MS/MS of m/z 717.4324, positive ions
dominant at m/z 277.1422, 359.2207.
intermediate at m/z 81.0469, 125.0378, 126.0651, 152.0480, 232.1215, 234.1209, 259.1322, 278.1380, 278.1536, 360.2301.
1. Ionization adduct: [2M+H]+
2. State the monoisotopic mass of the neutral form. 358.2117
3. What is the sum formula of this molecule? C18H26N6O2
4. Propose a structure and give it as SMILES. c1c(NC(=O)c2cnn(CC(=O)NC3CCCCC3)c2)c(CC)nn1C
5. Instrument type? Bruker timsTOF Pro 2
6. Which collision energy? 60 eV
7. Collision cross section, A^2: 280.3
